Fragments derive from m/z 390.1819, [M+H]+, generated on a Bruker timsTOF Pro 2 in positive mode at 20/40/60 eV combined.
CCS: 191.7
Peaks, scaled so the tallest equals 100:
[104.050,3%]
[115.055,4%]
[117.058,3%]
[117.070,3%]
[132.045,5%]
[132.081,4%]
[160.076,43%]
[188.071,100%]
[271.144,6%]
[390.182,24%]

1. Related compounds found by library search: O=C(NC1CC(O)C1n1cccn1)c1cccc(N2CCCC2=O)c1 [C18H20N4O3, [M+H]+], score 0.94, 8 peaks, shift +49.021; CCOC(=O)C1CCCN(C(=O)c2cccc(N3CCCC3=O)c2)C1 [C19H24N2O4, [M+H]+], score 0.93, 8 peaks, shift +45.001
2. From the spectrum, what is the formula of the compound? C23H23N3O3
3. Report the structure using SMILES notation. C(=O)(c1cccc(N2CCCC2=O)c1)N1CCCCC1c1nc2ccccc2o1
4. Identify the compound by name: 1-{3-[2-(1,3-benzoxazol-2-yl)piperidine-1-carbonyl]phenyl}pyrrolidin-2-one
